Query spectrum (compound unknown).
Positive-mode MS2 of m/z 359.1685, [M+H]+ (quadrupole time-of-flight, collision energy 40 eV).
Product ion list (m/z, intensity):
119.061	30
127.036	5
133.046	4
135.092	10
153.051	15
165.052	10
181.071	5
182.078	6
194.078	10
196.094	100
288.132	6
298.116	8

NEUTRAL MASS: 358.1605
PRECURSOR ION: C19H21F2N4O+
FORMULA: C19H20F2N4O
GROUPS: amide; tertiary amine; benzene ring; pyrrolidine; pyrimidine; aryl fluoride
SMILES: CN1CCC(NC(=O)c2ccnc(C3CC3)n2)C1c1ccc(F)c(F)c1
